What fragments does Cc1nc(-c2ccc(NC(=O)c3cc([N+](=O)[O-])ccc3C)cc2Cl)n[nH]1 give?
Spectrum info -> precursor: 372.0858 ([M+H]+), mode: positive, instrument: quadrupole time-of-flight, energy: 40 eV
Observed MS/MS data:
+++ (over 30%):
119.0497
++ (5 to 30%):
372.0861 91.0546 210.0438 135.0446 164.0348 208.0512
+ (up to 5%):
107.0497 118.0419 209.0578 326.0928
